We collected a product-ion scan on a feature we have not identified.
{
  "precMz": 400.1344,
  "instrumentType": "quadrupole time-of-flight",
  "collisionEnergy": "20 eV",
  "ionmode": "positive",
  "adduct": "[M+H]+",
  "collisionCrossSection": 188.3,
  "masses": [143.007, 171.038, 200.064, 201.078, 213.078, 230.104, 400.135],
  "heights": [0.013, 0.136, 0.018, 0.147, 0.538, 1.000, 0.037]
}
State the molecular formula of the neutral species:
C20H19ClFN5O
SMILES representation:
Cn1c(=O)c2ccccc2n2c(CNC(C)(C)c3cccc(Cl)c3F)nnc12
